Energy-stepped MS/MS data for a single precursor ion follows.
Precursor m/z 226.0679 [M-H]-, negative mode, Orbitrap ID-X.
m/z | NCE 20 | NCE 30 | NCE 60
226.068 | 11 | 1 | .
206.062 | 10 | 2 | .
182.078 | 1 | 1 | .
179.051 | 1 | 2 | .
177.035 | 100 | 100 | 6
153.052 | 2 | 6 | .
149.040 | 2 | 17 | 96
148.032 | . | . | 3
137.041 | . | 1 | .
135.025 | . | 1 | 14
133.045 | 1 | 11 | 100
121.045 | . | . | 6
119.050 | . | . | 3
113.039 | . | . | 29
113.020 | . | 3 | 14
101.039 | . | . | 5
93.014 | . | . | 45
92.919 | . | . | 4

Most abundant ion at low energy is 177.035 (C10H6FO2-); at high energy it is 133.045 (C9H6F-).
Suggest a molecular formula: C11H11F2NO2
Name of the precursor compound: (3S,4R)-4-(2,4-DIFLUOROPHENYL)PYRROLIDINE-3-CARBOXYLIC ACID
Top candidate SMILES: O=C(O)C1CNCC1c1ccc(F)cc1F
